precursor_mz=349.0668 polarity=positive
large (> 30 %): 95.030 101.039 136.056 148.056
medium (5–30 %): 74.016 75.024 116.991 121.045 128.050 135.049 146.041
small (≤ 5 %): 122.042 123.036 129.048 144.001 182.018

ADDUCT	[M+H]+
FORMULA	C16H11ClF2N4O
GROUPS	amide, benzene ring, aryl fluoride, aryl chloride
SMILES	Cc1c(C(=O)Nc2ccc(F)cc2Cl)nnn1-c1ccc(F)cc1
INSTRUMENT	Bruker timsTOF Pro 2
COLLISION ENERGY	60 eV
CCS	177.9
